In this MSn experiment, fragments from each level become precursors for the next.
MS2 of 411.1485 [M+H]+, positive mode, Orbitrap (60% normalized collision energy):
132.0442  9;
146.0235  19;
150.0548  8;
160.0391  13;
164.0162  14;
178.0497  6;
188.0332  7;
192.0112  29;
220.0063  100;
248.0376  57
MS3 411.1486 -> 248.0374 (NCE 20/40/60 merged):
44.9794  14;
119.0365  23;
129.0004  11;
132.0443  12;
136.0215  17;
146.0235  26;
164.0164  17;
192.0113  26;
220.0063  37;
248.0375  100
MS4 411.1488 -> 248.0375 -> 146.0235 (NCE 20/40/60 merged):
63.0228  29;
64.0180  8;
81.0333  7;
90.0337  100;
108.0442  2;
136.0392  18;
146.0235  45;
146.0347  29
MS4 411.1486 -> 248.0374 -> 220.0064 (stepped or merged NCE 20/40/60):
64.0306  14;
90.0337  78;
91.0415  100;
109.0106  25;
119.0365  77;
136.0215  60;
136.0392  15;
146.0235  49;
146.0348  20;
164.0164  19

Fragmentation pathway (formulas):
C21H23N4O3S+ -(C9H13N3)-> C12H10NO3S+ -(C4H6OS)-> C8H4NO2+
C21H23N4O3S+ -(C9H13N3)-> C12H10NO3S+ -(C2H4)-> C10H6NO3S+
Q: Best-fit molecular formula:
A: C21H22N4O3S
Q: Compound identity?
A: N-{3-[4-(PYRIDIN-2-YL)PIPERAZINE-1-CARBONYL]PHENYL}-5,6-DIHYDRO-1,4-OXATHIINE-2-CARBOXAMIDE
Q: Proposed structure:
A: O=C(Nc1cccc(C(=O)N2CCN(c3ccccn3)CC2)c1)C1=CSCCO1
